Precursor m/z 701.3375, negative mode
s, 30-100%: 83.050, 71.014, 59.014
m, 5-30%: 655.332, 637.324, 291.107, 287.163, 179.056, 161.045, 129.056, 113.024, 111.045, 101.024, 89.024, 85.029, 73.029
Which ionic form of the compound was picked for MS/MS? [M+HCOO]-
Formula: C33H52O13
Peak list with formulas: 655.332 C33H51O13-; 101.024 C4H5O3-; 83.050 C5H7O-; 71.014 C3H3O2-; 59.014 C2H3O2-
Detected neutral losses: CH2O2 (formic acid from the adduct) to 655.332
Marker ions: 113.024 = hexuronic-acid or hexose ring fragment, 59.014 = acetate or sugar cross-ring ion
Can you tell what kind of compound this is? Steroids and steroid derivatives / Steroidal glycosides
Annotated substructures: ketone; alcohol; glycoside; steroid-type tetracycle
Candidate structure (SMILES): CC(O)(C(=O)C1CC1(CO)COC1OC(CO)C(O)C(O)C1O)C1C(O)CC2C3CC=C4CC(O)CC(O)C4(C)C3C(O)CC21C
Instrument: Orbitrap ID-X, MSn scans merged into one pseudo-MS2
Collision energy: stepped or merged NCE 15/20/40/60
